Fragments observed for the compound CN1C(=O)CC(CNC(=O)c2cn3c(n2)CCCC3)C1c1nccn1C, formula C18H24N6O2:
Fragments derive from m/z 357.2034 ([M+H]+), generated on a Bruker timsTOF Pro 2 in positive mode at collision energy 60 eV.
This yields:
149.072 ... 100 (C8H9N2O+), 110.060 ... 57 (C6H8NO+), 82.065 ... 17 (C5H8N+), 121.076 ... 14 (C7H9N2+), 107.024 ... 8 (C5H3N2O+), 83.060 ... 5 (C4H7N2+),
133.076 ... 4 (C8H9N2+)
